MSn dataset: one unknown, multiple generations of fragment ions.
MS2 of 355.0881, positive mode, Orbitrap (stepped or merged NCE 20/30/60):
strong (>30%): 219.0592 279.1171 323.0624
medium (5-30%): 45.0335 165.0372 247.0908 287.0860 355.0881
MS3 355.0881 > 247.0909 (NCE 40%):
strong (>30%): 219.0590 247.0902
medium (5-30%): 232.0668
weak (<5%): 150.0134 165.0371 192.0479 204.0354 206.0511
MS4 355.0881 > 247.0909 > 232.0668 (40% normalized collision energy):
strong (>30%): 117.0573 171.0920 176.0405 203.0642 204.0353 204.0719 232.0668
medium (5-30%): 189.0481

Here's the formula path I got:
C16H20ClN2O3S+ -(C3H5ClO2)-> C13H15N2OS+ -(CH3)-> C12H12N2OS+
Question: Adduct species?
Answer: [M+H]+
Question: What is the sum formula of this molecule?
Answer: C16H19ClN2O3S
Question: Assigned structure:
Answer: COCCCN(C(=O)CCl)c1nc(-c2ccc(OC)cc2)cs1
